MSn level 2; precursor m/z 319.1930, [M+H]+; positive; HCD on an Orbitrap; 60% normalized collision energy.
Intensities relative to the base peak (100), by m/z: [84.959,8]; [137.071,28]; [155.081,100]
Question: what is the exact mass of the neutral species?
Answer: 318.1856
Question: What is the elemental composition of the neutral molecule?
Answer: C17H23FN4O
Question: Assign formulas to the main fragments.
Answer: 137.071 C7H9N2O+
Question: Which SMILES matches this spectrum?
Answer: CCCc1cc(C(=O)NCC(c2cccc(F)c2)N(C)C)n[nH]1
